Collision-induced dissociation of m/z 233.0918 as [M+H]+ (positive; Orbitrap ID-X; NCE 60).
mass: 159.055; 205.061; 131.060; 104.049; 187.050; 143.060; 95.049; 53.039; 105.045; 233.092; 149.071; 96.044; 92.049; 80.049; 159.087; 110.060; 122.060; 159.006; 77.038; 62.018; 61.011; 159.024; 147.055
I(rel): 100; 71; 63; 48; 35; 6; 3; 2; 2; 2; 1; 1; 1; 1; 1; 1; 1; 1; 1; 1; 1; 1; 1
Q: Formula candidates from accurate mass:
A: C12H12N2O3 (-1.2 ppm), C9H16ClF3O (+1.5 ppm), C8H16F3O2P (+2.3 ppm), C7H13ClN6O (+2.5 ppm); 7 CHNOPSFCl formulas within 5 ppm
Q: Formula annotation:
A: C12H12N2O3
Q: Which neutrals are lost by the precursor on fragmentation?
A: C2H4 (ethylene) to 205.061
Q: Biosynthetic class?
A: Alkaloids / Nicotinic acid alkaloids / Pyridine alkaloids
Q: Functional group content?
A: carboxylic acid, pyridine
Q: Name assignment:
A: nalidixic acid
Q: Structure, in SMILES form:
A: CCn1cc(C(=O)O)c(=O)c2ccc(C)nc21
Q: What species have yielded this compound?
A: Phaseolus vulgaris
